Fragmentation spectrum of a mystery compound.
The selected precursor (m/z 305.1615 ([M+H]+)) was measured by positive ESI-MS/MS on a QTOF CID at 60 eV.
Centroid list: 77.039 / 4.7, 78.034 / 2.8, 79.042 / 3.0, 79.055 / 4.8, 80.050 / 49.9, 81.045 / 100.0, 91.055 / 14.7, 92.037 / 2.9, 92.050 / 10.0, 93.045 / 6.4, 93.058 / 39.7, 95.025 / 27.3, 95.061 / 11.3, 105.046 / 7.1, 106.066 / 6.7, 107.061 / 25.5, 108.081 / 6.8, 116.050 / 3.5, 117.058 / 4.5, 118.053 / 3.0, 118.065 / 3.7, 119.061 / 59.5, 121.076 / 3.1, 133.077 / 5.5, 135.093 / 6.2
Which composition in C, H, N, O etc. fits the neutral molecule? C15H20N4O3. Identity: 3-cyclopropyl-1-[(2R,3R)-2-(1H-pyrazol-4-yl)oxane-3-carbonyl]imidazolidin-4-one. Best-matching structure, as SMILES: O=C(C1CCCOC1c1cn[nH]c1)N1CC(=O)N(C2CC2)C1.
